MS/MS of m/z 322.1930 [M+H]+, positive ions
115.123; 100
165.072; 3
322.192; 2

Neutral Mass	321.1853
Candidate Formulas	C19H28ClNO (-0.7 ppm), C17H24FN3O2 (+1.5 ppm), C12H24F5N3O (+5.5 ppm), C10H21F2N9O (+6.3 ppm); 17 CHNOPSFCl formulas within 10 ppm
Formula	C17H24FN3O2
Fragments	165.072 C10H10FO+; 115.123 C6H15N2+
Smiles	CN1CCCN(C(=O)NC2CCCOc3ccc(F)cc32)CC1
Instrument	Bruker timsTOF Pro 2
Collision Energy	20 eV
Ccs	169.8
